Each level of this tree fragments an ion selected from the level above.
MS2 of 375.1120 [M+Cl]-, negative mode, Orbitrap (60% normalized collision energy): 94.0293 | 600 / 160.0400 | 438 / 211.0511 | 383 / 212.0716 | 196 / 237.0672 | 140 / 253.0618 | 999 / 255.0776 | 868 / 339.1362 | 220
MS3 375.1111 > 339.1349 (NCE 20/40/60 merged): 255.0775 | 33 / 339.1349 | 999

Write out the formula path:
C19H20ClN2O4- -(ClH)-> C19H19N2O4-
1. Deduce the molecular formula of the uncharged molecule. C19H20N2O4
2. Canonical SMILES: CC(=O)c1cccc(NC(=O)c2ccc(OC3CCOCC3)nc2)c1
